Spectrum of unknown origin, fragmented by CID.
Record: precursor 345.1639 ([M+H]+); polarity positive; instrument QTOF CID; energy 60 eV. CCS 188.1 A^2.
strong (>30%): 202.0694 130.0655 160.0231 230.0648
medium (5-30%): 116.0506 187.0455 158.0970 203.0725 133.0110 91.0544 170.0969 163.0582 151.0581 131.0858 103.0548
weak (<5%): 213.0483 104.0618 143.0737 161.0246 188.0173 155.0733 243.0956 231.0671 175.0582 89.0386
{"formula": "C19H24N2O2S", "groups": "amide; alcohol; benzene ring; thiazole", "smiles": "CC(C)c1ccc(-c2nc(C(=O)N(C)CC3(CO)CC3)cs2)cc1", "name": "N-{[1-(hydroxymethyl)cyclopropyl]methyl}-N-methyl-2-[4-(propan-2-yl)phenyl]-1,3-thiazole-4-carboxamide"}
